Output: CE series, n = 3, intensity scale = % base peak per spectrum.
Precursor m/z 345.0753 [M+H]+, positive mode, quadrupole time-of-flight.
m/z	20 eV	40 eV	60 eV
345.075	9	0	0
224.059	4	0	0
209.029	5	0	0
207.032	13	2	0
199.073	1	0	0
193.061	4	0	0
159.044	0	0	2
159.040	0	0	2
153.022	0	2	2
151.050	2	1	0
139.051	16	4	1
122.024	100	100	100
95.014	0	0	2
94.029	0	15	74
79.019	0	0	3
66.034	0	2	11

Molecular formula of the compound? C16H13ClN4O3. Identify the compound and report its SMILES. O=C(NCCc1nc(-c2cccc(Cl)c2)no1)c1ccc(O)nc1.
